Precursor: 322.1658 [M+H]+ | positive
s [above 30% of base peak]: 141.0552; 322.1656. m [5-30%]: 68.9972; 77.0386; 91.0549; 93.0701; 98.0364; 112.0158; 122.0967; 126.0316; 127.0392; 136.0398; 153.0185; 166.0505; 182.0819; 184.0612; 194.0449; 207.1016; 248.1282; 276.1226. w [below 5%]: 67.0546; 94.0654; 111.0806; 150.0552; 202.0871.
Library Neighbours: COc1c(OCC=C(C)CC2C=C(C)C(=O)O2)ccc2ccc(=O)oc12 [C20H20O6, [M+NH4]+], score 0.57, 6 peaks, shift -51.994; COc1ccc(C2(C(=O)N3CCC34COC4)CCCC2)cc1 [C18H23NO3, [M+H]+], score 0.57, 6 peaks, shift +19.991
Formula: C17H23NO5
Fragments: 184.0612 C8H10NO4+; 182.0819 C9H12NO3+; 166.0505 C8H8NO3+; 127.0392 C6H7O3+; 93.0701 C7H9+
Smiles: c1oc(C(=O)N(C)C2CC(OCC)C23CCC3)cc(=O)c1OC
Name: N-{3-ethoxyspiro[3.3]heptan-1-yl}-5-methoxy-N-methyl-4-oxo-4H-pyran-2-carboxamide
Instrument: Bruker timsTOF Pro 2
Collision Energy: stepped 20/40/60 eV
Ccs: 181.2
